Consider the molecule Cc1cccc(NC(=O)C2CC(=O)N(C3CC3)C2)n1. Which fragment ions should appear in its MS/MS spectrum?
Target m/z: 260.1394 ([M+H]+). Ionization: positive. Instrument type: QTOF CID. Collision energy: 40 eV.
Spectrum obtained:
163.087 / 100.0 (C9H11N2O+), 92.050 / 71.4 (C6H6N+), 145.076 / 68.3 (C9H9N2+),
109.076 / 65.6 (C6H9N2+), 121.077 / 22.0 (C7H9N2+), 191.082 / 19.5 (C10H11N2O2+),
70.065 / 16.5 (C4H8N+), 175.087 / 15.6 (C10H11N2O+), 135.056 / 13.9 (C7H7N2O+),
149.108 / 13.3 (C9H13N2+), 84.081 / 10.5 (C5H10N+), 110.060 / 8.9 (C6H8NO+),
203.082 / 7.1 (C11H11N2O2+), 80.049 / 6.7 (C5H6N+), 157.076 / 5.6 (C10H9N2+),
132.080 / 4.3, 149.071 / 3.7 (C8H9N2O+), 124.076 / 3.6 (C7H10NO+),
65.039 / 2.4 (C5H5+)
CCS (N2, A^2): 161.2
